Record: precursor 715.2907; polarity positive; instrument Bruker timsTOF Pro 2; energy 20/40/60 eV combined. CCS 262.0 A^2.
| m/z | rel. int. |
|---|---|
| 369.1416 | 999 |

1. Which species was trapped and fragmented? [2M+Na]+
2. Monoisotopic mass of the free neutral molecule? 346.1504
3. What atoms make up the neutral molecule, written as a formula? C16H21F3N2O3
